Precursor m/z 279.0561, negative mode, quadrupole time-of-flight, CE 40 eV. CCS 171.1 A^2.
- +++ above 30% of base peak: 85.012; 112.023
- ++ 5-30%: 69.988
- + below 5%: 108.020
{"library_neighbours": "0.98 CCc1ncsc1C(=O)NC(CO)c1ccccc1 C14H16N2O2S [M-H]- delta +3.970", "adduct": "[M-H]-", "neutral_mass": "280.0630", "formula": "C11H12N4O3S", "smiles": "CCc1ncsc1C(=O)Nc1ccn(CC(=O)O)n1", "name": "2-[3-(4-ethyl-1,3-thiazole-5-amido)-1H-pyrazol-1-yl]acetic acid"}
